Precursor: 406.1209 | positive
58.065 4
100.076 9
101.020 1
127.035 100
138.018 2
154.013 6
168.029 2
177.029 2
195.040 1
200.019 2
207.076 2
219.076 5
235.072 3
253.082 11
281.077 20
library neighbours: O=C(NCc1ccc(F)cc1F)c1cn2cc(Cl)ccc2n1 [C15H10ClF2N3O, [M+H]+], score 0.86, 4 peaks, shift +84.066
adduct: [M+H]+
candidate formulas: C19H17F2N3O5 (0.0 ppm), C17H26Cl2N3O2P (-0.9 ppm), C13H23Cl2F2N5O3 (-2.4 ppm), C15H24F4NO3PS (-3.6 ppm); 89 CHNOPSFCl formulas within 5 ppm
formula: C19H17F2N3O5
precursor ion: C19H18F2N3O5+
fragments: 219.076 C11H11N2O3+, 127.035 C7H5F2+, 100.076 C5H10NO+
class: Pyridinecarboxylic acids and derivatives
smiles: Fc1cc(F)ccc1CNC(=O)c1cn2c(c(O)c1=O)C(=O)N1C(C)COC1C2
name: Cabotegravir
instrument: Orbitrap ID-X
collision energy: NCE 60%
